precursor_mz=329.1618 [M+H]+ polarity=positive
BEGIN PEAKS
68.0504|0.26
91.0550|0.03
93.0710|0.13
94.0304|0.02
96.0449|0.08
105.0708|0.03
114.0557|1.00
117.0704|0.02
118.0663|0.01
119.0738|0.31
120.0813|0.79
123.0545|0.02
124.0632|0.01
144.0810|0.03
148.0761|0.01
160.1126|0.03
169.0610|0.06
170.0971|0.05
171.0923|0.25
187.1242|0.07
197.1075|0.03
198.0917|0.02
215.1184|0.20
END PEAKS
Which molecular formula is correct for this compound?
C17H20N4O3
Report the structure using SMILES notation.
O=C(O)C1CCC(C(=O)NCc2ccc(Cn3cccn3)cc2)N1
Instrument:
Bruker timsTOF Pro 2
Which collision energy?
40 eV
CCS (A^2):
167.9
